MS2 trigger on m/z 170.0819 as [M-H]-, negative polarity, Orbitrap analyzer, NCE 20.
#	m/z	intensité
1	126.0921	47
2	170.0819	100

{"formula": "C8H13NO3", "fragments": "126.0921 C7H12NO-", "neutral_losses": "CO2 (carbon dioxide) to 126.0921", "smiles": "C1(=O)CCC(C)(C(=O)O)CN1C"}
